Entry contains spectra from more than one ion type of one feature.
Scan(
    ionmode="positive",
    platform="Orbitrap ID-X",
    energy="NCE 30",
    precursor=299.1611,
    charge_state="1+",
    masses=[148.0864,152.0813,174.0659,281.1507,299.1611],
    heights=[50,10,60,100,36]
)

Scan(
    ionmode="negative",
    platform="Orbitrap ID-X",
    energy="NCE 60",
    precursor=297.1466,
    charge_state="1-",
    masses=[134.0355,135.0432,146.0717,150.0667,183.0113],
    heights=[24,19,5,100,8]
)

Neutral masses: 298.1538 from 299.1611 as [M+H]+, 298.1539 from 297.1466 as [M-H]-.
Q: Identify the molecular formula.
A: C15H18N6O
Q: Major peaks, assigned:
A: from the [M-H]- precursor, 150.0667 C7H8N3O-; 146.0717 C8H8N3-; 134.0355 C6H4N3O-
Q: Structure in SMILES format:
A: Cc1nn(C)c2ncc(C(=O)Nc3cc(C(C)C)[nH]n3)cc12
